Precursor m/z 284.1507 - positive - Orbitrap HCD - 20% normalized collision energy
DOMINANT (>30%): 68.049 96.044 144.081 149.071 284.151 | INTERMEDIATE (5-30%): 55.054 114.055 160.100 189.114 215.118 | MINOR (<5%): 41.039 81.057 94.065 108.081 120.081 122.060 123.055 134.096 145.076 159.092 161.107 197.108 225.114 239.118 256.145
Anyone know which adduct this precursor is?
[M+H]+
Elemental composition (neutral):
C15H17N5O
Which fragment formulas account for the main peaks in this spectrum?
189.114 C10H13N4+; 96.044 C5H6NO+; 68.049 C4H6N+
Suggested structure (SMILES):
Cc1nc(Cn2cc(CN(C)c3ccccc3)nn2)co1
